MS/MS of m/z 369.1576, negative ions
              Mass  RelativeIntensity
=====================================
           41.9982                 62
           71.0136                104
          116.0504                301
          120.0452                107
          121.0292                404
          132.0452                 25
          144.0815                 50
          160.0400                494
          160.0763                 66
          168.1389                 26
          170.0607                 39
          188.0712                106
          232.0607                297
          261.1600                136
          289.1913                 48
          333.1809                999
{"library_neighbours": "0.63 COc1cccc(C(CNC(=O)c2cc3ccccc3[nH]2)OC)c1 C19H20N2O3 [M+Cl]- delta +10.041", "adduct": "[M+Cl]-", "formula": "C18H26N2O4", "fragments": "333.1809 C18H25N2O4-; 261.1600 C15H21N2O2-; 232.0607 C12H10NO4-; 160.0400 C9H6NO2-; 116.0504 C8H6N-", "smiles": "CCCN(CCC)C(=O)C(CCC(=O)O)NC(=O)c1ccccc1", "name": "proglumide", "instrument": "Orbitrap ID-X, MSn scans merged into one pseudo-MS2", "collision_energy": "stepped or merged NCE 15/20/40/60"}
